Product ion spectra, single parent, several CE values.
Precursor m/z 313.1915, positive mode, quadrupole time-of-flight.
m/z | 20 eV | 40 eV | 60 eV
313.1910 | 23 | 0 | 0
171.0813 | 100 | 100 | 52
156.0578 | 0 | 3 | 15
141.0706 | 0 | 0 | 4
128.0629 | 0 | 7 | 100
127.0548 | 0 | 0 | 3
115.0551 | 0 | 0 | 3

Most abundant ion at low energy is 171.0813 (C12H11O+); at high energy it is 128.0629 (C10H8+).
Precursor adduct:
[M+H]+
Major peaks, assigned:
171.0813 C12H11O+; 156.0578 C11H8O+; 128.0629 C10H8+
Molecular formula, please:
C19H24N2O2
Give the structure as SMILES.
CNC(=O)C1CCCN(Cc2ccc3cc(OC)ccc3c2)C1
Assigned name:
1-[(6-methoxynaphthalen-2-yl)methyl]-N-methylpiperidine-3-carboxamide
